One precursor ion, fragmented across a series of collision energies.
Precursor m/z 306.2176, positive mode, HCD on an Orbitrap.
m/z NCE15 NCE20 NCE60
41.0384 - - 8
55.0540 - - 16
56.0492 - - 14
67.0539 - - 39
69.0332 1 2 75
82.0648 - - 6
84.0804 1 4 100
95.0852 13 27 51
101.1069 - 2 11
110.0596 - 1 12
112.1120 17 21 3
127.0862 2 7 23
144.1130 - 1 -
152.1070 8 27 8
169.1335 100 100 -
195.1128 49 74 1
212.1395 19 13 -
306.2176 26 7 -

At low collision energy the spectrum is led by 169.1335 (C9H17N2O+); at high energy, 84.0804 (C5H10N+) takes over.
Fragmented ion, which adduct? [M+H]+. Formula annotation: C17H27N3O2. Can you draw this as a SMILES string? O=C(NCC1=CCCCC1)NC1CCN(C(=O)C2CC2)CC1.
